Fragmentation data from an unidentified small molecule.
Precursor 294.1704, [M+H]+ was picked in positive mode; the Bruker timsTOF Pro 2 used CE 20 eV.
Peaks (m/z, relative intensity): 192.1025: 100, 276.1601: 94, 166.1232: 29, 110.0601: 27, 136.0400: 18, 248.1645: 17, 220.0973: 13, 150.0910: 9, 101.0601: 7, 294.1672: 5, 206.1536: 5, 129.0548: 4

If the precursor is [M+H]+, then M = 294.1704 - 1.0073 = 293.1631 Da.
Of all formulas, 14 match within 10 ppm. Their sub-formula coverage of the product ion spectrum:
C9H23N7O2S -0.9 ppm, 86%
C16H23NO4 +1.4 ppm, 100%
C14H25F2NOS +2.2 ppm, 52%
C10H24N5O3P +4.9 ppm, 95%
C9H20FN7O3 +6.7 ppm, 92%
Result: C16H23NO4 explains the most MS/MS signal at +1.4 ppm, RDBE 6.
So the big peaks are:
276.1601 C16H22NO3+, loss of water (H2O)
248.1645 C15H22NO2+, loss of formic acid (or H2O + CO) (CH2O2)
220.0973 C12H14NO3+, loss of C4H10O
192.1025 C11H14NO2+, loss of C5H10O2
166.1232 C10H16NO+, loss of C6H8O3
150.0910 C9H12NO+, loss of C7H12O3
136.0400 C7H6NO2+, loss of C9H18O2
110.0601 C6H8NO+, loss of C10H16O3
101.0601 C5H9O2+, loss of C11H15NO2
Match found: C16H23NO4 / CCC(C)Oc1cccc(NC(=O)CC(C)(C)C(=O)O)c1
